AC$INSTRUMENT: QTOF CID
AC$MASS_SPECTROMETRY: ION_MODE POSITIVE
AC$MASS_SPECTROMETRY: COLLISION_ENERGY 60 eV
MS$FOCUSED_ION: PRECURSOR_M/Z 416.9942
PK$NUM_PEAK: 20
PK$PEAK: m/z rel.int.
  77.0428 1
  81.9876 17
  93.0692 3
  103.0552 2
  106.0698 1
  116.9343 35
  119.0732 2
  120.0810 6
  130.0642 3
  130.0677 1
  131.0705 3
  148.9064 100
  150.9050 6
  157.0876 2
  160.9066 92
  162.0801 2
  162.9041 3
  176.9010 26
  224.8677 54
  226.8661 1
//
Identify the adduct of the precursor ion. [M+H]+. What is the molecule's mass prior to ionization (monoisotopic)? 415.9864. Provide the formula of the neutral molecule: C15H17BrN2O3S2. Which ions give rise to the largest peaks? 224.8677 C4H2BrO2S2+, 160.9066 C4H2BrS+, 130.0642 C9H8N+, 120.0810 C8H10N+, 81.9876 C4H2S+. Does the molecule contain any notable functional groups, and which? amide; sulfonamide; benzene ring; thiophene; aryl bromide. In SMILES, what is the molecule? CCc1ccccc1NC(=O)CN(C)S(=O)(=O)c1ccc(Br)s1.
